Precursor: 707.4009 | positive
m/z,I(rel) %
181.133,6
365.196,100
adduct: [2M+Na]+
formula: C19H26N4O2
smiles: COC1CC(CN(C)C(=O)Cc2cnn(-c3ccccc3)c2)N(C)C1
name: N-{[(2S,4S)-4-methoxy-1-methylpyrrolidin-2-yl]methyl}-N-methyl-2-(1-phenyl-1H-pyrazol-4-yl)acetamide
instrument: Bruker timsTOF Pro 2
collision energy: 60 eV
ccs: 251.9
